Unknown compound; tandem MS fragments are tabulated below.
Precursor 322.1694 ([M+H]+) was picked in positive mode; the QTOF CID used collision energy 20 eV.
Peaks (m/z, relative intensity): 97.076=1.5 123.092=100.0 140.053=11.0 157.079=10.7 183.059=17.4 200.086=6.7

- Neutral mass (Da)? 321.1623
- Write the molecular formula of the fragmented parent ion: C15H24N5OS+
- Which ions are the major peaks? 183.059 C8H11N2OS+; 140.053 C7H10NS+; 123.092 C7H11N2+
- m/z 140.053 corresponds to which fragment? C7H10NS+
- Neutral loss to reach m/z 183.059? C7H13N3
- From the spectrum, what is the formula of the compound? C15H23N5OS
- Compute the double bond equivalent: 7
- Groups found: urea, pyrazole, thiazole
- Assigned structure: CCC(NC(=O)NC(C)c1cn(C)nc1C)c1nc(C)cs1
